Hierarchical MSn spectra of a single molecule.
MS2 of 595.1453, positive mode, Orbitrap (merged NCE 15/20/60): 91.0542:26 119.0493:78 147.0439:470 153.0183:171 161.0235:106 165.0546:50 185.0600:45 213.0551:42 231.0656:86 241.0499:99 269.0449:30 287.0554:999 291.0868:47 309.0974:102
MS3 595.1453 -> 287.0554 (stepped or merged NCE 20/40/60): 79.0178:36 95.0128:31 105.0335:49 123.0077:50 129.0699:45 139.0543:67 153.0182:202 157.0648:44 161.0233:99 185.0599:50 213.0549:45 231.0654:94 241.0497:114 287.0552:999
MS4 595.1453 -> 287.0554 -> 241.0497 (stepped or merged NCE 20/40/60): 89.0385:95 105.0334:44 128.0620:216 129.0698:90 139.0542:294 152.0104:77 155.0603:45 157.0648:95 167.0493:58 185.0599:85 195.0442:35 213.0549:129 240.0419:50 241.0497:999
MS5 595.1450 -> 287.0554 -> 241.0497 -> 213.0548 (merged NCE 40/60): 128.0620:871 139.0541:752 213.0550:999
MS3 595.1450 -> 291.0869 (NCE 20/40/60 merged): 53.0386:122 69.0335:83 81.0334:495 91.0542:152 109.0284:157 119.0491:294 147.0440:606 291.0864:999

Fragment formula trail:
C30H27O13+ -(C15H16O7)-> C15H11O6+ -(CH2O2)-> C14H9O4+ -(CO)-> C13H9O3+
C30H27O13+ -(C15H12O7)-> C15H15O6+
ADDUCT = [M+H]+
FORMULA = C30H26O13
SMILES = O=C(C=Cc1ccc(O)cc1)OCC1OC(Oc2ccc3c(=O)cc(-c4ccc(O)c(O)c4)oc3c2O)C(O)C(O)C1O
